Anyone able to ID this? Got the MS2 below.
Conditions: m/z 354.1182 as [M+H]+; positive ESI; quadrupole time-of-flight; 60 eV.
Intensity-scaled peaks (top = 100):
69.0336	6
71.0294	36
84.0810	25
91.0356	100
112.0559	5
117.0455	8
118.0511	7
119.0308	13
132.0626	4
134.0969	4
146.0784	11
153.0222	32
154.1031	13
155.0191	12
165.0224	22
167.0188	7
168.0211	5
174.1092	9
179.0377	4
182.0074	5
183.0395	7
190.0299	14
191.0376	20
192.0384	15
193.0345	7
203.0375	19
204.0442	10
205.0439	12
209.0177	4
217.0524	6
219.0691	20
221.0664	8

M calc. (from [M+H]+): 354.1182 - 1.0073 = 353.1109 Da
formula_candidates=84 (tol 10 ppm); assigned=C17H18ClF2N3O; error=+0.8 ppm; rdbe=9
Diagnostic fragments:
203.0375 C11H8ClN2+, loss of C6H11F2NO
191.0376 C10H8ClN2+, loss of C7H11F2NO
154.1031 C9H13FN+, loss of C8H6ClFN2O
119.0308 C5H5F2O+, loss of C12H14ClN3
91.0356 C4H5F2+, loss of C13H14ClN3O
84.0810 C5H10N+, loss of C12H9ClF2N2O; tetrahydropyridinium (piperidine type)
71.0294 C4H4F+, loss of C13H15ClFN3O
Everything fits CC1(C(=O)N2CCCCC2c2nc3cc(Cl)ccc3[nH]2)CC1(F)F, a C17H18ClF2N3O molecule.
